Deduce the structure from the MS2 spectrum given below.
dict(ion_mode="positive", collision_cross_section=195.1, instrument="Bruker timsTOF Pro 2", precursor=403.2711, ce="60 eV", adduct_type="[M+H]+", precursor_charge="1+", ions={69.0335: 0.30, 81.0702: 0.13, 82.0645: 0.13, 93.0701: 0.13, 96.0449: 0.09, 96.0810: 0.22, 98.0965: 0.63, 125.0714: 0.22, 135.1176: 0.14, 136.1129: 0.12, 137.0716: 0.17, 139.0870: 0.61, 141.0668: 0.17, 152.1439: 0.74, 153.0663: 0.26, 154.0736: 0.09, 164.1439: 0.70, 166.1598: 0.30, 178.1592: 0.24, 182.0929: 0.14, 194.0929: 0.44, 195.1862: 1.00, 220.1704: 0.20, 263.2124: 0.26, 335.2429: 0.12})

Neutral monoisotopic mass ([M+H]+): 403.2711 - 1.0073 = 402.2638 Da
34 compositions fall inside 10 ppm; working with C22H34N4O3 (+1.8 ppm; RDBE 8).
Assign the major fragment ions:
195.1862 C12H23N2+, loss of C10H12N2O3
194.0929 C9H12N3O2+, loss of C13H23NO
164.1439 C11H18N+, loss of C11H17N3O3
152.1439 C10H18N+, loss of C12H17N3O3
98.0965 C6H12N+, loss of C16H23N3O3
Fragment-to-structure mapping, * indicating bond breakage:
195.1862 *CN1CCC(C2CCCCCN2*)CC1
With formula C22H34N4O3, the structure that explains the spectrum is Cn1c(CN2CCC(C3CCCCCN3C(=O)C3CC3)CC2)cc(=O)n(C)c1=O.
